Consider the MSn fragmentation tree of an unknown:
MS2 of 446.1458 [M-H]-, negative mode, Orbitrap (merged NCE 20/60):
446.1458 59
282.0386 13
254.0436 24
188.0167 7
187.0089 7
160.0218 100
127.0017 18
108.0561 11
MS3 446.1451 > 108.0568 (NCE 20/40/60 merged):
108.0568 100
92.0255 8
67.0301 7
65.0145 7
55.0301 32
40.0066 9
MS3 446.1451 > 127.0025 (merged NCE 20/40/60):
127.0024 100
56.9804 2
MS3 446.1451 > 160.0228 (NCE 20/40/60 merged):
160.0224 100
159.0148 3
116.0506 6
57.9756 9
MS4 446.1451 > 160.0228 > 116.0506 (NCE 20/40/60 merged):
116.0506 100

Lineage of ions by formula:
C24H21FN5OS- -(C19H15FN2OS)-> C5H6N3-
C24H21FN5OS- -(C18H17N5O)-> C6H4FS-
C24H21FN5OS- -(C15H15FN4O)-> C9H6NS- -(CS)-> C8H6N-
- Composition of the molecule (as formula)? C24H22FN5OS
- Translate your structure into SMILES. c1cccc2c(CC(=O)N3CCN(c4ncccn4)CC3)c(Sc3cccc(F)c3)[nH]c12
- Which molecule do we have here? 2-{2-[(3-FLUOROPHENYL)SULFANYL]-1H-INDOL-3-YL}-1-[4-(PYRIMIDIN-2-YL)PIPERAZIN-1-YL]ETHAN-1-ONE
